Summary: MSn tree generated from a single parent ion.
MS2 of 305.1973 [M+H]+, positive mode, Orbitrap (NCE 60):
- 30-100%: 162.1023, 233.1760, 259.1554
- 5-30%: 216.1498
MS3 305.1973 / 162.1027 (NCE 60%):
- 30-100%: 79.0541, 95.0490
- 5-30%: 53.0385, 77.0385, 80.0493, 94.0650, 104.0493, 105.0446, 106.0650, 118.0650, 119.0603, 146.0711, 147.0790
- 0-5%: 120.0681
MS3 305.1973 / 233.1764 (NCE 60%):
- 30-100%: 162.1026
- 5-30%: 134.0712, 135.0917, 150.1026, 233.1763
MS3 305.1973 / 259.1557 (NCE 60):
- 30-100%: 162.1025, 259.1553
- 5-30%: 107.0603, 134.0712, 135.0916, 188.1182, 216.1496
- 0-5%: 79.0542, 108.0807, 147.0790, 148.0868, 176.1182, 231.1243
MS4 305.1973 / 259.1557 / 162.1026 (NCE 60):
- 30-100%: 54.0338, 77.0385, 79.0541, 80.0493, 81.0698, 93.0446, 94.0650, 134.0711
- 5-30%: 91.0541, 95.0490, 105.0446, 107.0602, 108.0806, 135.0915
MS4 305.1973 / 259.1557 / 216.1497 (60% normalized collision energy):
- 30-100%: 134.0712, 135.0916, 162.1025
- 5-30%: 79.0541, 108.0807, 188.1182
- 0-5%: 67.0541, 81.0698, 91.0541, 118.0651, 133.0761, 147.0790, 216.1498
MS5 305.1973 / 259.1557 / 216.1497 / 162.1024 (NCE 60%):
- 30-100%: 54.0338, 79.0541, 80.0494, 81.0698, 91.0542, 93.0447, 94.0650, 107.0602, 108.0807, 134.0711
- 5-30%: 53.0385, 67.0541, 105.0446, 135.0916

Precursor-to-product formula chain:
C16H25N4O2+, minus C7H13NO2 gives C9H12N3+
C16H25N4O2+, minus C3H4O2 gives C13H21N4+
C16H25N4O2+, minus C2H6O gives C14H19N4O+, minus C5H7NO gives C9H12N3+
C16H25N4O2+, minus C2H6O gives C14H19N4O+, minus CHNO gives C13H18N3+, minus C4H6 gives C9H12N3+
Question: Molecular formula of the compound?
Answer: C16H24N4O2
Question: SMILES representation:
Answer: c1nc2c(c(N3CCC(NC(=O)OCC)CC3)n1)CCCC2
